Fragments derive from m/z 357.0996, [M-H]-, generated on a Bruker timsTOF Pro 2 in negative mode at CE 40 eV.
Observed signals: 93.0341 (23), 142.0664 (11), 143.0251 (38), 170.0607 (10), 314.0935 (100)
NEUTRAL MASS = 358.1066
FRAGMENTS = 170.0607 C11H8NO-; 143.0251 C8H3N2O-; 142.0664 C10H8N-; 93.0341 C6H5O-
FORMULA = C20H14N4O3
RDBE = 16
GROUPS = amide; benzene ring; pyridine
SMILES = O=C(Nc1cccc(-c2nnco2)c1)c1ccc(Oc2ccccc2)nc1
